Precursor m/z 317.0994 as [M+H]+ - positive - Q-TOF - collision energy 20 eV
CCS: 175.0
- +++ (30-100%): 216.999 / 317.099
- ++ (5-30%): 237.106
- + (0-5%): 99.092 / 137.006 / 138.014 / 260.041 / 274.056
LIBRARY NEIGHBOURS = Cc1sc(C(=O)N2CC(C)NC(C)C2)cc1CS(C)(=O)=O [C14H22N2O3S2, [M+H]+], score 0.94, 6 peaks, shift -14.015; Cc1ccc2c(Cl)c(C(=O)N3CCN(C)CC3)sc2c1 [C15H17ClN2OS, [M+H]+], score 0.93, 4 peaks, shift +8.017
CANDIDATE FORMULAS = C13H20N2O3S2 (+1.9 ppm), C10H18F2N2O5S (+5.3 ppm), C8H18FN4O6P (-8.5 ppm); 62 CHNOPSFCl formulas within 10 ppm
FORMULA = C13H20N2O3S2
FRAGMENTS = 260.041 C10H14NO3S2+, 237.106 C12H17N2OS+, 216.999 C8H9O3S2+
SMILES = Cc1sc(C(=O)N2CCNC(C)C2)cc1CS(C)(=O)=O
